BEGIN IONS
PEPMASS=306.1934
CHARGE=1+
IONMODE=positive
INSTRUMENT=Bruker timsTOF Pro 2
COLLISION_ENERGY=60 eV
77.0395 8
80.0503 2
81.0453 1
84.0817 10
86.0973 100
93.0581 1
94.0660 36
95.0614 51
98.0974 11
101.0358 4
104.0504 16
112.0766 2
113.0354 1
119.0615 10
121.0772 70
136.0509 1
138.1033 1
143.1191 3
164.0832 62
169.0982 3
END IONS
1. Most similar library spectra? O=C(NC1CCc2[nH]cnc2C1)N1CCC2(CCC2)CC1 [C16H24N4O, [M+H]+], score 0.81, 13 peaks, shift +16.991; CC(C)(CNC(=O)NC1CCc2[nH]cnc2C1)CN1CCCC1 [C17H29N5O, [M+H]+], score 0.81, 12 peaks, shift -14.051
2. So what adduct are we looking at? [M+H]+
3. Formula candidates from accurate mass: C13H28N3O3P (-2.3 ppm), C14H28ClN3O2 (-2.9 ppm), C15H23N5O2 (+3.1 ppm), C15H31NOS2 (+4.6 ppm); 11 CHNOPSFCl formulas within 10 ppm
4. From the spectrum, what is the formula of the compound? C15H23N5O2
5. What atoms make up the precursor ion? C15H24N5O2+
6. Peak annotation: 164.0832 C8H10N3O+, 121.0772 C7H9N2+, 86.0973 C5H12N+
7. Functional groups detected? amide; urea; piperidine; imidazole
8. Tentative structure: O=C(NCC(=O)N1CCCCC1)NC1CCc2[nH]cnc2C1
